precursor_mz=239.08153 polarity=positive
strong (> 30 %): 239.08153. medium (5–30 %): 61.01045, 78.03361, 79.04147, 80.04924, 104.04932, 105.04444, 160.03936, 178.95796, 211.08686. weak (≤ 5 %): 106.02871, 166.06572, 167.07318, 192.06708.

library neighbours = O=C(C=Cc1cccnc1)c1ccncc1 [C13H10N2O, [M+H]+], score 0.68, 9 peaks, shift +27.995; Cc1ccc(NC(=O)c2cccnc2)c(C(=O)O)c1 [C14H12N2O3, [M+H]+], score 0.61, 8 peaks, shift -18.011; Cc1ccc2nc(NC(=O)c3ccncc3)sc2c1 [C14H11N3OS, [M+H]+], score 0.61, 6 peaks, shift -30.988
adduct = [M+H-H2O]+
candidate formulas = C14H12N2O3 (+0.1 ppm), C12H14F2N2S (+0.9 ppm), C6H14ClFN6O2 (-1.0 ppm), C9H15F3N2OS (-3.5 ppm), C8H13N6O2P (+4.1 ppm); 12 CHNOPSFCl formulas within 5 ppm
formula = C14H12N2O3
precursor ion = C14H11N2O2+
fragments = 211.08686 C13H11N2O+, 160.03936 C9H6NO2+, 104.04932 C7H6N+
smiles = Cc1cccc(C(=O)O)c1NC(=O)c1ccncc1
instrument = Orbitrap ID-X
collision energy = stepped or merged NCE 20/60
